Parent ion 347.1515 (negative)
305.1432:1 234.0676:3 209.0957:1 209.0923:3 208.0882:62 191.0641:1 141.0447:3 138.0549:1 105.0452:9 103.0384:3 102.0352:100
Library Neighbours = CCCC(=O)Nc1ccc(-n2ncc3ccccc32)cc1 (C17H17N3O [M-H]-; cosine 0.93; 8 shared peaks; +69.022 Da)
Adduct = [M-H]-
Candidate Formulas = C11H22FN8O2P (+0.1 ppm), C20H20N4O2 (+0.4 ppm), C17H29FO2S2 (-1.5 ppm), C20H28OS2 (+1.8 ppm); 60 CHNOPSFCl formulas within 10 ppm
Formula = C20H20N4O2
Precursor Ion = C20H19N4O2-
Smiles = CC(=O)N1CCCC1C(=O)Nc1ccc(-n2ncc3ccccc32)cc1
Instrument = Bruker timsTOF Pro 2
Collision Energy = 60 eV
Ccs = 194.0
